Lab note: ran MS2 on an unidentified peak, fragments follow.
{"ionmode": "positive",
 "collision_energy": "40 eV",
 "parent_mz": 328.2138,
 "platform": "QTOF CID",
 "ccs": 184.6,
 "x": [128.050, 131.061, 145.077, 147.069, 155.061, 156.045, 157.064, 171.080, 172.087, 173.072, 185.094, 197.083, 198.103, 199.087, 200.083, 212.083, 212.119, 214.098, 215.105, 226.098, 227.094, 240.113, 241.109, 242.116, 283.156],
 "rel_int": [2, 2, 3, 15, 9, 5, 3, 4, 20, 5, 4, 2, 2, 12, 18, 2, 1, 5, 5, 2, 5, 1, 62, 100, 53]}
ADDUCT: [M+H]+
NEUTRAL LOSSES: C2H7N (dimethylamine or ethylamine) to 283.156
FORMULA: C18H25N5O
GROUPS: amide; tertiary amine; aniline nitrogen; benzene ring; pyrazole
SMILES: CN(C)CCN(C(=O)c1cccc(Nc2cnn(C)c2)c1)C1CC1
NAME: N-cyclopropyl-N-[2-(dimethylamino)ethyl]-3-[(1-methyl-1H-pyrazol-4-yl)amino]benzamide
